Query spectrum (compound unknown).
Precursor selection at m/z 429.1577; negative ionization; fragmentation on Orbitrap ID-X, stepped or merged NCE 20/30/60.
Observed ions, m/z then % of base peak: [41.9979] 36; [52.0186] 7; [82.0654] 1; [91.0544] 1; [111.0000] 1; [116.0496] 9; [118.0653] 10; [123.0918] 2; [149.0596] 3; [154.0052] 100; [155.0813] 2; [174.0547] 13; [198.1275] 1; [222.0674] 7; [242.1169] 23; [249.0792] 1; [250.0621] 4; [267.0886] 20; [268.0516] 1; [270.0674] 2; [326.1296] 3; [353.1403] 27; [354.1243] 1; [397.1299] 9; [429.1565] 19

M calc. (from [M-H]-): 429.1577 + 1.0073 = 430.1650 Da
Taking C23H27ClN2O4 from the 90 candidates at 5 ppm (-2.2 ppm error, RDBE 11).
My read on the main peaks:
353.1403 C21H22ClN2O-, loss of C2H4O3
267.0886 C13H16ClN2O2-, loss of C10H10O2
174.0547 C10H8NO2-, loss of C13H18ClNO2
154.0052 C7H5ClNO-, loss of C16H21NO3
41.9979 CNO-, loss of C22H26ClNO3; cyanate
Fragment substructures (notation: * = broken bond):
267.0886 *NC(=O)C(CC(C)C)NC(=O)c1ccc(Cl)cc1
174.0547 *C(=O)NC(Cc1ccccc1)C(*)=O
154.0052 *NC(=O)c1ccc(Cl)cc1
The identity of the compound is COC(=O)C(Cc1ccccc1)NC(=O)C(CC(C)C)NC(=O)c1ccc(Cl)cc1, formula C23H27ClN2O4.
